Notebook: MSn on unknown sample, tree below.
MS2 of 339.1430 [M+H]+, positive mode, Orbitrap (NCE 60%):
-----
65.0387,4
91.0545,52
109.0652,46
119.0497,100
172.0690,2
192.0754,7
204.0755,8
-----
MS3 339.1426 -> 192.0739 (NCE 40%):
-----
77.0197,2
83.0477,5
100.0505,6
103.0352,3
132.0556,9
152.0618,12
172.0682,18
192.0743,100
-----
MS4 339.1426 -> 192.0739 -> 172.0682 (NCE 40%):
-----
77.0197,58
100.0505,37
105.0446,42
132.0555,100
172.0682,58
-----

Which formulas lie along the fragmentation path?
C16H18F3N4O+ -(C9H9NO)-> C7H9F3N3+ -(FH)-> C7H8F2N3+
formula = C16H17F3N4O
smiles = Cc1cccc(C(=O)NCc2nnc3n2CCC(C(F)(F)F)C3)c1
